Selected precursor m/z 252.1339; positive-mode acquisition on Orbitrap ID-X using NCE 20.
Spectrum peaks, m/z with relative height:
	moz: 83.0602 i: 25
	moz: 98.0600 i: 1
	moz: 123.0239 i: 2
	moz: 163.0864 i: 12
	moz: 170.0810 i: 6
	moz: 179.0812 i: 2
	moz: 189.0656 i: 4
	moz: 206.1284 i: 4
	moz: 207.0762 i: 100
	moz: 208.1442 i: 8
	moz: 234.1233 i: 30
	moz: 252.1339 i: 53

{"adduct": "[M+H]+", "formula": "C12H17N3O3", "smiles": "CCN1C(=O)CCC(C(=O)O)C1c1nccn1C"}
